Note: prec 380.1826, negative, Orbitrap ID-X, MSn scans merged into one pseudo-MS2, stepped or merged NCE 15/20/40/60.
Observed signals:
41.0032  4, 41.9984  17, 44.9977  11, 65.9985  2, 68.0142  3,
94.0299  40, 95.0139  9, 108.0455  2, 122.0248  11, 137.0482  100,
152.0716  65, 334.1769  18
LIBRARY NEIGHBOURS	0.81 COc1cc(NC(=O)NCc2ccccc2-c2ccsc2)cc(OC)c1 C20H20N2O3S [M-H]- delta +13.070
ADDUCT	[M+HCOO]-
FORMULA	C17H25N3O4
PRECURSOR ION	C18H26N3O6-
FRAGMENTS	334.1769 C17H24N3O4-; 152.0716 C8H10NO2-; 137.0482 C7H7NO2-; 94.0299 C5H4NO-; 41.9984 CNO-; 41.0032 C2HO-
DIAGNOSTIC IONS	41.9984 = cyanate
SMILES	COc1cc(NC(=O)NC2CN(C3CCOCC3)C2)cc(OC)c1
